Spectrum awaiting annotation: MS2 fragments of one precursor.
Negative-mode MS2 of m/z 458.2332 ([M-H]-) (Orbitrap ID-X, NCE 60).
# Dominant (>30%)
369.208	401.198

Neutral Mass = 459.2410
Formula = C29H33NO4
Rdbe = 14
Class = Terphenyls
Smiles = CC(C)(C)c1cc(-c2cc(-c3ccc(C(=O)O)cc3)ccc2OCCO)ccc1N1CCCC1
Name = Trifarotene
